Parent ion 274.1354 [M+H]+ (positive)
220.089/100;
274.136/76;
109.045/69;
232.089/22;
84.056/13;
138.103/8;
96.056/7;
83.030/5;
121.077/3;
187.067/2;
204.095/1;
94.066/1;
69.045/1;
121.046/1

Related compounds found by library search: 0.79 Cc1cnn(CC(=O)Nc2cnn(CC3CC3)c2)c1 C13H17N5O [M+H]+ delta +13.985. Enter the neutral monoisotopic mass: 273.1277. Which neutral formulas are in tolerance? C15H16FN3O (+1.4 ppm), C15H19N3S (-6.8 ppm), C8H13F2N9 (+7.1 ppm), C9H21ClFN3O3 (+9.4 ppm); 16 CHNOPSFCl formulas within 10 ppm. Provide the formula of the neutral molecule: C15H16FN3O. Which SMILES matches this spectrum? O=C(Cc1ccccc1F)Nc1cnn(CC2CC2)c1. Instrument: Bruker timsTOF Pro 2. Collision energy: stepped 20/40/60 eV. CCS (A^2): 168.4.
